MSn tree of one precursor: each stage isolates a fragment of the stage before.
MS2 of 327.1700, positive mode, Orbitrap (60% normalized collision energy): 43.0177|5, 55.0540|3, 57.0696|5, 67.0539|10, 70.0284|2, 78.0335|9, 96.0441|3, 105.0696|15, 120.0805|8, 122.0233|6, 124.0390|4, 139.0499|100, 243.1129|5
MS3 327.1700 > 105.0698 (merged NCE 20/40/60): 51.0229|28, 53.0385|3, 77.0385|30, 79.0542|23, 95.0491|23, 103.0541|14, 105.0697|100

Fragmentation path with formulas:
C19H23N2O3+ -(C11H14N2O3)-> C8H9+
ADDUCT: [M+H]+
FORMULA: C19H22N2O3
NAME: 6-(oxan-4-yloxy)-N-(1-phenylethyl)pyridine-3-carboxamide
SMILES: CC(NC(=O)c1ccc(OC2CCOCC2)nc1)c1ccccc1
